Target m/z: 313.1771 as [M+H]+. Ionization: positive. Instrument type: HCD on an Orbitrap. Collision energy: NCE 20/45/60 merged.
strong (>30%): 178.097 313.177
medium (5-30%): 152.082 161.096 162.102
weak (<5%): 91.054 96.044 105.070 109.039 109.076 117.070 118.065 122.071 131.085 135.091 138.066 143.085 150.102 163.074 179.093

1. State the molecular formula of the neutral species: C16H20N6O
2. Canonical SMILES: COc1ccnc(N2CCN(c3cc(C4CC4)ncn3)CC2)n1
